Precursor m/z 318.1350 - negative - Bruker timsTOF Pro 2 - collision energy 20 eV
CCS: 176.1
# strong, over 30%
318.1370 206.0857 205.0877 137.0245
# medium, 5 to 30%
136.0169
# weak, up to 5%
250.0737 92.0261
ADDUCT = [M-H]-
FORMULA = C17H21NO5
SMILES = CC(C)=CCOc1cccc(C(=O)N2CCOCC2C(=O)O)c1
